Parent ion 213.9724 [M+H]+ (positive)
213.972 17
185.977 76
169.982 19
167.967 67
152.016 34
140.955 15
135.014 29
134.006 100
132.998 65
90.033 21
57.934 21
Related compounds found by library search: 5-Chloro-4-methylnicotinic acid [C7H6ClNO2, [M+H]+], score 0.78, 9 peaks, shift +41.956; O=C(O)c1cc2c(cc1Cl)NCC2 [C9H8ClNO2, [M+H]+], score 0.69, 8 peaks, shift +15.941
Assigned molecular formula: C8H4ClNO2S
Report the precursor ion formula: C8H5ClNO2S+
MS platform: Orbitrap ID-X
CE: 60% (normalized)
